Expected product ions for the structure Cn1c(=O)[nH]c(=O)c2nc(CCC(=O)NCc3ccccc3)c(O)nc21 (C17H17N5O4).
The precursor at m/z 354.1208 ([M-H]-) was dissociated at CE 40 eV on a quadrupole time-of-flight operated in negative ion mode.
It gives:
135.043 14
206.045 100
219.052 28 C9H7N4O3-
245.055 15
247.047 16 C10H7N4O4-
311.114 33
336.110 18 C17H14N5O3-
354.120 87 C17H16N5O4-
CCS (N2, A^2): 180.6
